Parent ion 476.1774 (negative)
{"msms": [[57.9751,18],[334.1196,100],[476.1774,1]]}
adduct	[M-H]-
formula	C25H27N5O3S
fragments	334.1196 C19H16N3O3-
name	N-(3-{[2-(5-METHOXY-1H-INDOL-3-YL)ETHYL]CARBAMOYL}PHENYL)-5-(2-METHYLPROPYL)-1,3,4-THIADIAZOLE-2-CARBOXAMIDE
smiles	COc1ccc2[nH]cc(CCNC(=O)c3cccc(NC(=O)c4nnc(CC(C)C)s4)c3)c2c1
instrument	Orbitrap ID-X
collision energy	NCE 20%
